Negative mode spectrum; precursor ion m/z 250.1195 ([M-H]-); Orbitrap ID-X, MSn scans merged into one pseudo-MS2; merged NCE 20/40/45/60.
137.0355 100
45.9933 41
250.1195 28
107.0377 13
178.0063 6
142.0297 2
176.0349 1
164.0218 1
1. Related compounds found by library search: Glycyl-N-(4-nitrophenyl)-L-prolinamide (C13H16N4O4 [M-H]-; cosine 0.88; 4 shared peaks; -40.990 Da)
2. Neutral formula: C12H17N3O3
3. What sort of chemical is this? Organic acids and derivatives / Carboxylic acids and derivatives
4. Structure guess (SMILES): CC(C)CC(N)C(=O)Nc1ccc([N+](=O)[O-])cc1
